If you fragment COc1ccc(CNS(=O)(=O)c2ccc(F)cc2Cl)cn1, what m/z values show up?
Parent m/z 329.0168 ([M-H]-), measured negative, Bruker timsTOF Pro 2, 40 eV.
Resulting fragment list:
- SHORT (<5%): 76.020 [C5H2N-] 95.031 [C6H4F-] 144.986 167.999
- MEDIUM (5-30%): 63.963 [O2S-] 64.971 [HO2S-] 108.045 [C6H6NO-] 119.024 [C6H3N2O-] 128.990 192.953 [C6H3ClFO2S-] 207.965 [C6H4ClFNO2S-]
- TALL (>30%): 312.987 [C12H7ClFN2O3S-]
CCS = 169.6
